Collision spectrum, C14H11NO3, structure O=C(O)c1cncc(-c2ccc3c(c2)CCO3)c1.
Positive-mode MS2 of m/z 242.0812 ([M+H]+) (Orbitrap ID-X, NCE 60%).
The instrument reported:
52.0182|528  145.0649|535  154.0652|748  183.0681|725  196.0758|573  198.0915|943  214.0866|1000  242.0814|980
